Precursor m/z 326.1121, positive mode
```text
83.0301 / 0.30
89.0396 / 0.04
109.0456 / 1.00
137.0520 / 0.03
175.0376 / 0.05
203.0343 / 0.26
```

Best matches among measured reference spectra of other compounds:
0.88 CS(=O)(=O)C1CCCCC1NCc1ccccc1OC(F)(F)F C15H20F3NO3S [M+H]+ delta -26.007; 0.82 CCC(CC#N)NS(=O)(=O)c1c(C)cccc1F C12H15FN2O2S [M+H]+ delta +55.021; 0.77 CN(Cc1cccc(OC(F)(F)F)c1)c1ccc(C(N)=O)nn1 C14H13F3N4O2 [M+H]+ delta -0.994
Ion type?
[M+H]+
Which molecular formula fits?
C15H14F3N3O2
Annotate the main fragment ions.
175.0376 C8H6F3O+
Structure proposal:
Cc1cc(C(=O)N2CCCc3n[nH]cc32)ccc1OC(F)(F)F
Instrument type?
Bruker timsTOF Pro 2
Collision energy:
60 eV
Collision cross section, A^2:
180.9
